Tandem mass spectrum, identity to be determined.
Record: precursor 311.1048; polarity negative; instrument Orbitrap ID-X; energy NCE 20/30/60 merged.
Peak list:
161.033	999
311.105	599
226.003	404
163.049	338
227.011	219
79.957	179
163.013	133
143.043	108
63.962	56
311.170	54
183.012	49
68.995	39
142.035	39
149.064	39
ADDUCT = [M-H]-
NEUTRAL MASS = 312.1119
PRECURSOR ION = C12H18F3N2O2S-
FRAGMENTS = 227.011 C6H6F3N2O2S-, 226.003 C6H5F3N2O2S-, 163.049 C6H6F3N2-, 161.033 C6H4F3N2-, 143.043 C6H5F2N2-
FORMULA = C12H19F3N2O2S
RDBE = 3
GROUPS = pyrazole, trifluoromethyl
SMILES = CC(C)C(C)(C)S(=O)(=O)Cc1cc(C(F)(F)F)nn1C
